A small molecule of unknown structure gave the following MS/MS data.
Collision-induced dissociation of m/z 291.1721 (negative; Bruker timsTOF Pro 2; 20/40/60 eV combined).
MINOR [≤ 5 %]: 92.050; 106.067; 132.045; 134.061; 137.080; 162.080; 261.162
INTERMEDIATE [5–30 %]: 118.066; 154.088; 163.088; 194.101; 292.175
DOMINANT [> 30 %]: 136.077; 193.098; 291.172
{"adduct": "[M-H]-", "formula": "C16H24N2O3", "groups": "amide; alcohol; benzene ring", "smiles": "c1(NC(=O)CNC(=O)CCC(C)C)ccc(CCO)cc1"}
